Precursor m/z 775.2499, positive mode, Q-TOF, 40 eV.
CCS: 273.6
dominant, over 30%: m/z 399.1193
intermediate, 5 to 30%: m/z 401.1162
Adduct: [2M+Na]+
Formula: C18H21ClN4O3
Fragments: 399.1193 C18H21ClN4NaO3+
